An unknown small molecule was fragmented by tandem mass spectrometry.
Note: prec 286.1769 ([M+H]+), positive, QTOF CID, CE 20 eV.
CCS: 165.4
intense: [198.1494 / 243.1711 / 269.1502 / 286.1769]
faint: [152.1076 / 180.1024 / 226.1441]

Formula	C13H23N3O4
Smiles	CCOC(=O)C1CCC(C)N(CC(=O)NC(N)=O)C1C
Name	rac-ethyl (2R,3R,6S)-1-[2-(carbamoylamino)-2-oxoethyl]-2,6-dimethylpiperidine-3-carboxylate
